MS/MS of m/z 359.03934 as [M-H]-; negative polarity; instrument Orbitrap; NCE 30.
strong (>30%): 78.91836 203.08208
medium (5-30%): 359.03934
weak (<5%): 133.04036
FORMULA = C17H17BrN2O2
FRAGMENTS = 203.08208 C11H11N2O2-; 78.91836 Br-
DIAGNOSTIC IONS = 78.91836 = bromide
CLASS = Benzene and substituted derivatives / Anilides
SMILES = c1cc(NC(=O)CCC)cc(NC(=O)c2ccccc2Br)c1
